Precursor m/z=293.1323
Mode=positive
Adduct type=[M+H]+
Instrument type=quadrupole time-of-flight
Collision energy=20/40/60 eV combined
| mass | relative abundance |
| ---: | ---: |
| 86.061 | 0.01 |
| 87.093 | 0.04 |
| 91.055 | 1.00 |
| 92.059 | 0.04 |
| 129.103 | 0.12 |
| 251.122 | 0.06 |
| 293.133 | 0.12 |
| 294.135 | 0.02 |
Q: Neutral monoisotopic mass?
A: 292.1245
Q: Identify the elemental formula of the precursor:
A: C15H21N2O2S+
Q: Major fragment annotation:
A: 251.122 C13H19N2OS+; 129.103 C6H13N2O+; 91.055 C7H7+; 87.093 C4H11N2+
Q: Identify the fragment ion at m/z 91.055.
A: C7H7+
Q: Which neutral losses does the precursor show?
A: C2H2O (ketene) to 251.122
Q: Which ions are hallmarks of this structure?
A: 91.055 = benzyl/tropylium
Q: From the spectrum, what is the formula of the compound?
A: C15H20N2O2S
Q: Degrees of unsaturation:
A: 7
Q: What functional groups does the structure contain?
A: amide; thioether; benzene ring; piperazine
Q: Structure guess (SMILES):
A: CC(=O)N1CCN(C(=O)CSCc2ccccc2)CC1
